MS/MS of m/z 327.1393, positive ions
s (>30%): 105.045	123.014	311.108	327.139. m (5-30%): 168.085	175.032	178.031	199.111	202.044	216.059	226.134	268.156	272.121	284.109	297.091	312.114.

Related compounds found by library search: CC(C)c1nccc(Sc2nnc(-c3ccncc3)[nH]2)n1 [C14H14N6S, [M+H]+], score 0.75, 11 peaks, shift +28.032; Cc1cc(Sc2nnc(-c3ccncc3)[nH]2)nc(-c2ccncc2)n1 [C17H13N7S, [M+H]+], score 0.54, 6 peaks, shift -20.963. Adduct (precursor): [M+H]+. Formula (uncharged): C16H18N6S. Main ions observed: 312.114 C15H16N6S+, 311.108 C15H15N6S+, 297.091 C14H13N6S+. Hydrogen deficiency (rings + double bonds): 11. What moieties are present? pyridine, pyrimidine. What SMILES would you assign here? Cc1cc(Sc2nnc(-c3ccncc3)[nH]2)nc(C(C)(C)C)n1. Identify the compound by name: 2-tert-butyl-4-methyl-6-{[5-(pyridin-4-yl)-4H-1,2,4-triazol-3-yl]sulfanyl}pyrimidine. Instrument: Bruker timsTOF Pro 2. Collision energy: 40 eV. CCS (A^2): 188.0.
